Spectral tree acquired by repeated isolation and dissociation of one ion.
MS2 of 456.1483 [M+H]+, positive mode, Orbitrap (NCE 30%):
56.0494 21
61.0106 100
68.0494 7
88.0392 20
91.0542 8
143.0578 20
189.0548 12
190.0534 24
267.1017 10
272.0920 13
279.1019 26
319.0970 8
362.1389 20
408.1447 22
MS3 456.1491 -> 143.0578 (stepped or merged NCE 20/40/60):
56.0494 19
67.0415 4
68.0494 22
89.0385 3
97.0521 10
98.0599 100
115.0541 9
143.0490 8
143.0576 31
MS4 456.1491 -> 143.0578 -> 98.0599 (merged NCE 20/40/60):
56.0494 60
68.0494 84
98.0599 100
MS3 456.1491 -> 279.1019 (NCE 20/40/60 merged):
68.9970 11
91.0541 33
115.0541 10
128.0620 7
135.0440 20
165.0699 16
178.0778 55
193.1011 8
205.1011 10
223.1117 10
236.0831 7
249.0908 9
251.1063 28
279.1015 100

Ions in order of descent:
C24H26NO6S+ -(C18H17O3S)-> C6H9NO3+ -(CHO2)-> C5H8NO+
C24H26NO6S+ -(C6H11NO3S)-> C18H15O3+
Formula	C24H25NO6S
Class	Organic acids and derivatives > Carboxylic acids and derivatives > Amino acids, peptides, and analogues
Smiles	CSCCC(NC(=O)COc1ccc2c(C)c(Cc3ccccc3)c(=O)oc2c1)C(=O)O
Name	EiM07-17099
